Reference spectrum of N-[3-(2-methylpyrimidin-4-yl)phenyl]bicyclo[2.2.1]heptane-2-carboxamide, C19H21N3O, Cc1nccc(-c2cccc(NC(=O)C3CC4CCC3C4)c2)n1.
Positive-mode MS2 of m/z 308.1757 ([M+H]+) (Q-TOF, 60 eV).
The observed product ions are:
91.0549(33.1)
95.0864(66.2)
117.0582(25.5)
118.0657(84.4)
158.0845(100.0)
185.0956(30.4)
186.1026(28.2)
308.1769(14.4)
Collision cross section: 186.6
